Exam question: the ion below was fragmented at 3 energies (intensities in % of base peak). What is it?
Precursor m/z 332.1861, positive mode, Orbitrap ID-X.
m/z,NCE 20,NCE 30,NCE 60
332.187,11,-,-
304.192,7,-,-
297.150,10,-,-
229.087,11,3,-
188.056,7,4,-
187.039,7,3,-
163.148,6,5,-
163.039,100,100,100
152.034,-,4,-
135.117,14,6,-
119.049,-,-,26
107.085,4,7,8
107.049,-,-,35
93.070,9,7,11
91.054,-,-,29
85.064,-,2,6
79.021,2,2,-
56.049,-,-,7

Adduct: [M+NH4]+
Formula: C19H22O4
Class: Lipids and lipid-like molecules > Prenol lipids > Terpene lactones
Np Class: Shikimates and Phenylpropanoids > Coumarins > Simple coumarins
Name: Anisocoumarin h
Smiles: CC(C)=CC(O)CC(C)=CCOc1ccc2ccc(=O)oc2c1
Main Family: Rutaceae
